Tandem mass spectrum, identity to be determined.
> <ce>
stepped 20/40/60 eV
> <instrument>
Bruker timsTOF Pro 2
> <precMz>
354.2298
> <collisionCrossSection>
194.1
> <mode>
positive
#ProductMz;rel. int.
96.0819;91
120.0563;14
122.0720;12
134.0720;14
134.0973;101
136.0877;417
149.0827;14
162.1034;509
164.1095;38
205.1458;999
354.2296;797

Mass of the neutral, [M+H]+ basis: 354.2298 - 1.0073 = 353.2225 Da
21 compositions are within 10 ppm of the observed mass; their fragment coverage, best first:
C17H28FN5O2 -0.5 ppm, 100%
C18H32N3O2P -2.0 ppm, 100%
C19H32ClN3O -2.5 ppm, 100%
C20H27N5O +2.7 ppm, 100%
C19H31NO5 +6.5 ppm, 100%
Candidates C20H27N5O and C19H31NO5 share identical fragment coverage; final call C20H27N5O (+2.7 ppm, RDBE 10).
Fragment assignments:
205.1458 C11H17N4+, loss of C9H11NO
162.1034 C9H12N3+, loss of C11H16N2O
136.0877 C7H10N3+, loss of C13H18N2O
134.0973 C9H12N+, loss of C11H16N4O
96.0819 C6H10N+, loss of C14H18N4O
Bond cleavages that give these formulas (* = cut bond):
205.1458 *CN1CCCC(c2nncn2C2CC2)C1
96.0819 *CN1CCCC(*)C1
The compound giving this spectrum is 2-[3-(4-cyclopropyl-4H-1,2,4-triazol-3-yl)piperidin-1-yl]-N-(3,5-dimethylphenyl)acetamide, C20H27N5O, SMILES Cc1cc(C)cc(NC(=O)CN2CCCC(c3nncn3C3CC3)C2)c1.
